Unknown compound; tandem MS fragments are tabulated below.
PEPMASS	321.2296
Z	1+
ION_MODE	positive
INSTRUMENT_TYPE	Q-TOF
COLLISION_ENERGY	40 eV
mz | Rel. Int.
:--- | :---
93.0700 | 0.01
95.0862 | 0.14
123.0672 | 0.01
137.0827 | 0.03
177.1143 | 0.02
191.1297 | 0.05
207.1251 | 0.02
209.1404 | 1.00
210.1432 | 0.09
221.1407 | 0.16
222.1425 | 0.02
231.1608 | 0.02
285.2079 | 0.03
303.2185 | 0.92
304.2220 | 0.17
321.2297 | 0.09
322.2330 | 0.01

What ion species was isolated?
[M+H]+
Top-ranked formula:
C17H28N4O2
Elucidated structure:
OCC1CCCN(c2cc(NCC3(O)CCCCC3)ncn2)C1
